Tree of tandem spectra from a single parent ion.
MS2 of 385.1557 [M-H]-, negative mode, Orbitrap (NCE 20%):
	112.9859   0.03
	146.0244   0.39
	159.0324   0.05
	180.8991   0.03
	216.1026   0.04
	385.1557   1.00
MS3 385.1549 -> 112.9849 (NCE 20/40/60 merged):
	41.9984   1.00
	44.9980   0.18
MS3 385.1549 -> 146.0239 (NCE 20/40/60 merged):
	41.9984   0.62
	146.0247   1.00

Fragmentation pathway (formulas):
C24H21N2O3- -(C16H17NO)-> C8H4NO2-
Which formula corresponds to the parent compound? C24H22N2O3
Can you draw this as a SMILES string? CC(C)CC(C(=O)Nc1ccc2ccccc2c1)N1C(=O)c2ccccc2C1=O
Name: 2-(1,3-dioxo-1,3-dihydro-2H-isoindol-2-yl)-4-methyl-N-(2-naphthyl)pentanamide
